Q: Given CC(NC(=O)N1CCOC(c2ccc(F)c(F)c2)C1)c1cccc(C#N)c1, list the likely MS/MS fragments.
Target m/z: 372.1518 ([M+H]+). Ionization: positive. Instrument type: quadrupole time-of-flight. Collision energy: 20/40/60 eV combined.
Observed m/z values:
peak_mz = np.array([103.0549,127.0360,130.0661,136.0562,141.0522,155.0559,156.0628,165.0514,182.0785,200.0890,243.0943,372.1524])
y = np.array([8,11,10,5,7,8,8,6,15,100,11,20])
Ion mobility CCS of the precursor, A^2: 191.8
